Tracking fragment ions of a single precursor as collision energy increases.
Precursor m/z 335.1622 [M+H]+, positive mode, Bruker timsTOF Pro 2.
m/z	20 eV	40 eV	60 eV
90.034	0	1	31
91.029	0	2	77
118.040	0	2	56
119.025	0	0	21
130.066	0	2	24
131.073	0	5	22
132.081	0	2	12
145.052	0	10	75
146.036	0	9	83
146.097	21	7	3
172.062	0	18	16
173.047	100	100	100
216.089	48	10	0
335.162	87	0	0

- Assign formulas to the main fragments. 216.089 C10H10N5O+, 173.047 C8H5N4O+, 172.062 C8H6N5+, 146.097 C10H12N+, 145.052 C7H5N4+, 132.081 C9H10N+, 131.073 C9H9N+, 130.066 C9H8N+
- Deduce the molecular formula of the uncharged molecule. C18H18N6O
- Structure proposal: CN1CCN(C(=O)c2cccnc2-n2cncn2)Cc2ccccc21
